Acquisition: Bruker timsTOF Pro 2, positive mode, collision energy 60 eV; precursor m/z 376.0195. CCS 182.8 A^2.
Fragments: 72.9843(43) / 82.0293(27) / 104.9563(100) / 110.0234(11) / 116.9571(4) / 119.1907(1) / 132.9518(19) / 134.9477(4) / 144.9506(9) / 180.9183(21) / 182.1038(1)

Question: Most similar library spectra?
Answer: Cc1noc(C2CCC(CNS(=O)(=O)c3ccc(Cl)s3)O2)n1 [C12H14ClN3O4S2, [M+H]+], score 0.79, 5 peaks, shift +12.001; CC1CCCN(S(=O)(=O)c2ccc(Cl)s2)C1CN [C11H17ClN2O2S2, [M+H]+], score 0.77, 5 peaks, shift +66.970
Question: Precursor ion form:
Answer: [M+H]+
Question: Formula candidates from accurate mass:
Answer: C9H15FN3O6PS2 (-0.4 ppm), C13H14ClN3O4S2 (+2.1 ppm), C17H10ClNO7 (-6.3 ppm), C14H9N5O4S2 (+7.0 ppm), C16H7ClF5NO2 (+9.8 ppm); 169 CHNOPSFCl formulas within 10 ppm
Question: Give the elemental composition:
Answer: C13H14ClN3O4S2
Question: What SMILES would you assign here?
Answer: Cc1cc(C(=O)N2CCN(S(=O)(=O)c3ccc(Cl)s3)CC2)on1
